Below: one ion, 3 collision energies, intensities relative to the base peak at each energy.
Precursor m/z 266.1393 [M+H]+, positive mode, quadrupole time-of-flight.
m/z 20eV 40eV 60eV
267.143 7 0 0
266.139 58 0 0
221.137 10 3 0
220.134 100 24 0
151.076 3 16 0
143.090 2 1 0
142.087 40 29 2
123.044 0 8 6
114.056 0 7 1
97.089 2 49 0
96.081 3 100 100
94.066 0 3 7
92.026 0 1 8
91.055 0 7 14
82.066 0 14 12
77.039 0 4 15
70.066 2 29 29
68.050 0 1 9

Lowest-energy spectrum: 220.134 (C13H18NO2+) on top. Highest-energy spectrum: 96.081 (C6H10N+) on top.
What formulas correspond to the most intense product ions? 220.134 C13H18NO2+; 151.076 C9H11O2+; 142.087 C7H12NO2+; 97.089 C6H11N+; 96.081 C6H10N+; 91.055 C7H7+; 82.066 C5H8N+; 77.039 C6H5+
Molecular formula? C14H19NO4
Tentative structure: COc1ccc(OCCN2CCCC2C(=O)O)cc1
